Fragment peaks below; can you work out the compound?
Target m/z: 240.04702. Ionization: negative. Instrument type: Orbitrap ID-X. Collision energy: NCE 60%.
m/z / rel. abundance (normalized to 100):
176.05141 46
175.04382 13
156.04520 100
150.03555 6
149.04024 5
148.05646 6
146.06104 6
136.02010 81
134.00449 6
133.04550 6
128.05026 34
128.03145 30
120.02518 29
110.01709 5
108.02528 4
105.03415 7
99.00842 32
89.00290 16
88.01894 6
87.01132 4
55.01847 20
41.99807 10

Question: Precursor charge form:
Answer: [M-H]-
Question: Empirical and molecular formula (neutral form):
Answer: C11H9F2NO3
Question: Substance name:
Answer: 1-(2,4-difluorophenyl)-5-oxopyrrolidine-3-carboxylic acid
Question: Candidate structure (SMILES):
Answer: O=C(O)C1CC(=O)N(c2ccc(F)cc2F)C1
